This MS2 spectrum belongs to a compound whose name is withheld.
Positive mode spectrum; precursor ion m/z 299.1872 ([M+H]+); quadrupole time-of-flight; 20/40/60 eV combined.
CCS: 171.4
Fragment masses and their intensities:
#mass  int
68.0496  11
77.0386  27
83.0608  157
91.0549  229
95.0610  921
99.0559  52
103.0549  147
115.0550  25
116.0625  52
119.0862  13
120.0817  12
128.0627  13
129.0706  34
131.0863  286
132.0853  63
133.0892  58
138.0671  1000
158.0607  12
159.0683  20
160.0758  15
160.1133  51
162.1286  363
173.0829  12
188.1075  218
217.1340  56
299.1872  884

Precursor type [M+H]+; M(neutral) = 299.1872 - 1.0073 = 298.1799 Da.
At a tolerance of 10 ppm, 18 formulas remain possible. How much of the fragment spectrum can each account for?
C17H22N4O +1.9 ppm, 98%
C14H23FN4O2 -1.9 ppm, 89%
C10H19FN10 +7.1 ppm, 64%
C14H26N4OS -9.4 ppm, 89%
Formula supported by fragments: C17H22N4O, +1.9 ppm, RDBE 9.
The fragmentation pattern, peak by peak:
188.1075 C12H14NO+, loss of C5H9N3
162.1286 C11H16N+, loss of C6H7N3O
138.0671 C6H8N3O+, loss of C11H15N
131.0863 C10H11+, loss of C7H12N4O
95.0610 C5H7N2+, loss of C12H16N2O
91.0549 C7H7+, loss of C10H16N4O
83.0608 C4H7N2+, loss of C13H16N2O
Fragmentation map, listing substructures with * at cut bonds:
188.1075 *C(=O)N(C)CC1(c2ccccc2)CC1
162.1286 *N(C)CC1(c2ccccc2)CC1
138.0671 *C(=O)NCc1ccnn1C
131.0863 *CC1(c2ccccc2)CC1
Record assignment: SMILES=CN(CC1(c2ccccc2)CC1)C(=O)NCc1ccnn1C; formula=C17H22N4O
